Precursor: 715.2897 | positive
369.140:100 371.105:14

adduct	[2M+Na]+
neutral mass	346.1504
formula	C16H21F3N2O3
instrument	Bruker timsTOF Pro 2
collision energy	40 eV
ccs	263.5
